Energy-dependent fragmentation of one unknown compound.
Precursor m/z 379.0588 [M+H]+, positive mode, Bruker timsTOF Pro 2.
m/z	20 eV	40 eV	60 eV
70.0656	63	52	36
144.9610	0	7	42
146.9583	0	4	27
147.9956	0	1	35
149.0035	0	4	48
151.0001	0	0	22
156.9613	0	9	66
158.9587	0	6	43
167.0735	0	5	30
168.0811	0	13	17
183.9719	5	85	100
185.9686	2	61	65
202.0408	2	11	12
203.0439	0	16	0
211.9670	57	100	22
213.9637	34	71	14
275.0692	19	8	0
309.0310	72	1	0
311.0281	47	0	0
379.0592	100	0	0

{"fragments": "309.0310 C13H11Cl2N4O+; 275.0692 C13H12ClN4O+; 144.9610 C6H3Cl2+; 70.0656 C4H8N+", "formula": "C14H12Cl2N8O", "smiles": "O=C(c1cnnn1-c1cccc(Cl)c1Cl)N1CCCC1c1nnn[nH]1", "name": "5-{1-[1-(2,3-dichlorophenyl)-1H-1,2,3-triazole-5-carbonyl]pyrrolidin-2-yl}-1H-1,2,3,4-tetrazole"}
